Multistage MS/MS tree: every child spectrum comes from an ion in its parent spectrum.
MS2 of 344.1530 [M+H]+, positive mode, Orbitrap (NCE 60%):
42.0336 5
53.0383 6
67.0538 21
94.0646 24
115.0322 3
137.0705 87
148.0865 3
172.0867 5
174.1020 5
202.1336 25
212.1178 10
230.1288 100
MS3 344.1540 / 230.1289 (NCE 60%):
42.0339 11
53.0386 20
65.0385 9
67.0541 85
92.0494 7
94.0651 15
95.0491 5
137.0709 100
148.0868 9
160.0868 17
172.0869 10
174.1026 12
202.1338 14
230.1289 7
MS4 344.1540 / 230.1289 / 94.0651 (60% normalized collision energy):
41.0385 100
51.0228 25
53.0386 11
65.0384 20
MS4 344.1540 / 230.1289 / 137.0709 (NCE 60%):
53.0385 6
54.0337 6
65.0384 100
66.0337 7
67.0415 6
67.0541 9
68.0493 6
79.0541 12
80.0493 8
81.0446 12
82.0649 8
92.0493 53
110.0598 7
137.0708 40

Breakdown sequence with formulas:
C17H22N5OS+, minus C4H6N2S gives C13H16N3O+, minus C7H8N2O gives C6H8N+
{"formula": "C17H21N5OS", "smiles": "Cc1csc(NC(=O)C2CCCN(c3cc4c(nn3)CCC4)C2)n1"}
